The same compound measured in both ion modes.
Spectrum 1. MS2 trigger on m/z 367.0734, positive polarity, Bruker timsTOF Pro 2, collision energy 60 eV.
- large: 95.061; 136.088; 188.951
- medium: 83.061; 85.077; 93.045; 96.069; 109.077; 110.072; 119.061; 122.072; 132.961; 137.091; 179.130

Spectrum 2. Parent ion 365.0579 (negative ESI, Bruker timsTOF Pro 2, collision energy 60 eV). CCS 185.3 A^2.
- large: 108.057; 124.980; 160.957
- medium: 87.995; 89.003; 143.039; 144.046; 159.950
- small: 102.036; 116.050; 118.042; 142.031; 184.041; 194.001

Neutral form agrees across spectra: 366.0661 from 367.0734 as [M+H]+, 366.0652 from 365.0579 as [M-H]-.
{"formula": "C16H16Cl2N4O2", "fragments": "from the [M-H]- precursor, 194.001 C9H5ClNO2-, 160.957 C6H3Cl2O-, 124.980 C6H2ClO-, 108.057 C5H6N3-, 89.003 C6HO-", "smiles": "Cc1nccnc1N1CCN(C(=O)c2c(O)cc(Cl)cc2Cl)CC1", "name": "3,5-dichloro-2-[4-(3-methylpyrazin-2-yl)piperazine-1-carbonyl]phenol"}
